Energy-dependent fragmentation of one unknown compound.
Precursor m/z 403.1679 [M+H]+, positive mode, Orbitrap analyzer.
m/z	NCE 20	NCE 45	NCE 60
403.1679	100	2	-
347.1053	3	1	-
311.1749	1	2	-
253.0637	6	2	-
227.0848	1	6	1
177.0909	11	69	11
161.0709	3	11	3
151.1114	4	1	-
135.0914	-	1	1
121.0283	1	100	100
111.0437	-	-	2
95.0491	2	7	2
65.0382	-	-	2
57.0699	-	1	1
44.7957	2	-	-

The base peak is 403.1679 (C21H27N2O4S+) when the collision energy is low and 121.0283 (C7H5O2+) when it is high.
Q: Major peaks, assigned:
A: 177.0909 C11H13O2+; 161.0709 C9H9N2O+; 121.0283 C7H5O2+
Q: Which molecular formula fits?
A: C21H26N2O4S
Q: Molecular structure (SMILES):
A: C1CN(c2ccc(C)c(NC(=O)c3ccc(OCCCC)cc3)c2)S(=O)(=O)C1
